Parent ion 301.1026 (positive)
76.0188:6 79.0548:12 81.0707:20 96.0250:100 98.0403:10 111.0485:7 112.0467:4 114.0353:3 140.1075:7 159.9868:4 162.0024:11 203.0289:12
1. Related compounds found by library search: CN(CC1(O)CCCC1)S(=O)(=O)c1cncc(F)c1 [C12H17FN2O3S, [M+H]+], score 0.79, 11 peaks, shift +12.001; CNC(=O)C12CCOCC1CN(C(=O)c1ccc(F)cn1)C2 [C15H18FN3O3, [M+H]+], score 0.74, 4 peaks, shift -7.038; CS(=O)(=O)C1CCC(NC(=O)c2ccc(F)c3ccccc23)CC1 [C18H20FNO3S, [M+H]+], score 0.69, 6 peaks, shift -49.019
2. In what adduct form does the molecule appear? [M+H]+
3. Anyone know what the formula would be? C13H17FN2O3S
4. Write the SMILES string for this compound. O=S(=O)(c1cncc(F)c1)N1CCOCC12CCCC2
5. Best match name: 6-[(5-fluoropyridin-3-yl)sulfonyl]-9-oxa-6-azaspiro[4.5]decane
6. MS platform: Bruker timsTOF Pro 2
7. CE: 40 eV
